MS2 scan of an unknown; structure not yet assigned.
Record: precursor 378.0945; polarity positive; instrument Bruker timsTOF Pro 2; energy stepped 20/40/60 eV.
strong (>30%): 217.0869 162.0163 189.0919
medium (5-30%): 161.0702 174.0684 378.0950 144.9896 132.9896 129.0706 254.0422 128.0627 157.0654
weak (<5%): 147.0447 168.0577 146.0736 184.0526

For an [M+H]+ ion, the uncharged species has mass 378.0945 - 1.0073 = 377.0872 Da.
formula_candidates=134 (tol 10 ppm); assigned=C17H19N3O3S2; error=+1.2 ppm; rdbe=10
Peak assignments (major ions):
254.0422 C10H12N3OS2+, loss of C7H8O2
217.0869 C13H13O3+, loss of C4H7N3S2
189.0919 C12H13O2+, loss of C5H7N3OS2
162.0163 C4H8N3S2+, loss of C13H12O3
144.9896 C4H5N2S2+, loss of C13H15NO3
132.9896 C3H5N2S2+, loss of C14H15NO3
129.0706 C10H9+, loss of C7H11N3O3S2
Structure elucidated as COc1ccc2c(c1)C1(CCO2)CC1C(=O)NCc1nnc(SC)s1; its formula is C17H19N3O3S2.
